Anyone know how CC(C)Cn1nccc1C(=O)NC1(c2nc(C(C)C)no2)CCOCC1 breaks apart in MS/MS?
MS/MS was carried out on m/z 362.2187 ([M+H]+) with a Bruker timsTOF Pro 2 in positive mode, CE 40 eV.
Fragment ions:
| m/z | rel. int. | ion |
|---|---|---|
| 78.0349 | 12 | C5H4N+ |
| 82.0661 | 51 | C5H8N+ |
| 83.0500 | 6 | C5H7O+ |
| 95.0246 | 100 | C4H3N2O+ |
| 95.0612 | 18 | C5H7N2+ |
| 98.0608 | 3 | C5H8NO+ |
| 100.0764 | 13 | C5H10NO+ |
| 111.0446 | 7 | C6H7O2+ |
| 112.0509 | 12 | C4H6N3O+ |
| 123.0562 | 89 | C6H7N2O+ |
| 164.0824 | 13 | C8H10N3O+ |
| 165.1030 | 16 | C9H13N2O+ |
| 176.0828 | 44 | C9H10N3O+ |
| 194.0935 | 10 | C9H12N3O2+ |
| 195.1141 | 17 | C10H15N2O2+ |
| 250.1573 | 3 |  |
CCS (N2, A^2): 192.6
